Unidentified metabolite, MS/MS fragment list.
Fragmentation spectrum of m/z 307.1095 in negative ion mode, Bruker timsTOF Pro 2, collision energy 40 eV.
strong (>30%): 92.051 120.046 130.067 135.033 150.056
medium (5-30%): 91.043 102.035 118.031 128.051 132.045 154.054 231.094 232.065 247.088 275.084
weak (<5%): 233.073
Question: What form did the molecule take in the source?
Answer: [M-H]-
Question: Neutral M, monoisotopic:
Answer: 308.1161
Question: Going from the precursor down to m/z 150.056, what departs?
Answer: C10H7NO
Question: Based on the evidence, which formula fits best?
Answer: C18H16N2O3
Question: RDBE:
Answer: 12
Question: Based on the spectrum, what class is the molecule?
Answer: Benzenoids / Benzene and substituted derivatives
Question: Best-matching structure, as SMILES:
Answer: COC(=O)c1ccccc1NC(=O)Cc1c[nH]c2ccccc12
